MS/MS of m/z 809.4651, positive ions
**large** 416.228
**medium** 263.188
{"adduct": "[2M+Na]+", "neutral_mass": "393.2376", "formula": "C19H31N5O4", "fragments": "263.188 C14H23N4O+", "rdbe": "7", "smiles": "CC(C)CCn1cc(C(=O)N2CCCCC2COC(=O)N2CCOCC2)nn1", "instrument": "Bruker timsTOF Pro 2", "collision_energy": "stepped 20/40/60 eV", "ccs": "286.3"}
